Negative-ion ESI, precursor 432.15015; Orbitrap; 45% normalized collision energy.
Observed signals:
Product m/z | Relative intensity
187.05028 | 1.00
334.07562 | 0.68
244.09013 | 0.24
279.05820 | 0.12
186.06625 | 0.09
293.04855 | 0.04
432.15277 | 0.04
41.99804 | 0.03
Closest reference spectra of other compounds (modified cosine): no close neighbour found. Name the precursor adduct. [M-H]-. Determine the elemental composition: C23H23N5O2S. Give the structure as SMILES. CC(C)(C)CC(=O)Nc1cc(-c2cccs2)nn1-c1nc(=O)cc(-c2ccccc2)[nH]1.
